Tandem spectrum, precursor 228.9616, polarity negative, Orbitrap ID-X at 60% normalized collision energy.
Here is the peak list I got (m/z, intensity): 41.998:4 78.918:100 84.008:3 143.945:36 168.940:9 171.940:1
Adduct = [M-H]-
Formula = C7H7BrN2O2
Smiles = Brc1cc2n(c1)C(O)CNC2=O
Name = Mukanadin C
